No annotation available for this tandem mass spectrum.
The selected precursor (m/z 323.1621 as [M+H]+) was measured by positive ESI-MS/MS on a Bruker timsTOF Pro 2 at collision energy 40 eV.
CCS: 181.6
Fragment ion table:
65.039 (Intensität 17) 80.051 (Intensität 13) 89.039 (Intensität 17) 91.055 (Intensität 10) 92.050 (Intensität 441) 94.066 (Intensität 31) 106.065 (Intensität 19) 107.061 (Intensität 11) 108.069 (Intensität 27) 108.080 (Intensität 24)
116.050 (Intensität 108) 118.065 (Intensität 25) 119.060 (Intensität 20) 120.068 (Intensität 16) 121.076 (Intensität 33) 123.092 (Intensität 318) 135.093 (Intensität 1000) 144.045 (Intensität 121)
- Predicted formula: C17H18N6O
- What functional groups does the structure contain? amide; aniline nitrogen; benzene ring; pyridine
- Library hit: N-{[2-(dimethylamino)pyridin-3-yl]methyl}-3-(1H-1,2,3-triazol-1-yl)benzamide
- Structure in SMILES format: CN(C)c1ncccc1CNC(=O)c1cccc(-n2ccnn2)c1
